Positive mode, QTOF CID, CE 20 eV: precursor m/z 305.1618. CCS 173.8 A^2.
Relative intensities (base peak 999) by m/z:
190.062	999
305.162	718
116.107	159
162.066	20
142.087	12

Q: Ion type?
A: [M+H]+
Q: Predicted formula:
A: C15H20N4O3
Q: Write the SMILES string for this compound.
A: CC1COCCN(C(=O)Nc2cn(C)nc2-c2ccco2)C1
Q: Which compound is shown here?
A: N-[3-(furan-2-yl)-1-methyl-1H-pyrazol-4-yl]-6-methyl-1,4-oxazepane-4-carboxamide
